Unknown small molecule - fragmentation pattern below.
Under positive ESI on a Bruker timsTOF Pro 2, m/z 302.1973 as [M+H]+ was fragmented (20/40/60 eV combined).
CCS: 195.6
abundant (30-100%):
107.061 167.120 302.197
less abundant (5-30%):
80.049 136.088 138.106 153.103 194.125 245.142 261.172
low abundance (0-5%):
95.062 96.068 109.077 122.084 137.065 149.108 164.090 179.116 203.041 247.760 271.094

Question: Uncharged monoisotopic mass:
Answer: 301.1903
Question: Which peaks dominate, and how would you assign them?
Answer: 245.142 C13H17N4O+, 167.120 C9H15N2O+, 153.103 C8H13N2O+, 136.088 C7H10N3+, 107.061 C6H7N2+
Question: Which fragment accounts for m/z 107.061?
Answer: C6H7N2+
Question: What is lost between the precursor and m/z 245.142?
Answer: C3H7N
Question: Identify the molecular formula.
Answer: C16H23N5O
Question: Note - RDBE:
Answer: 8
Question: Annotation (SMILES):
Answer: CCc1nnc(C2CCCN(Cc3cnc(C)nc3)C2C)o1
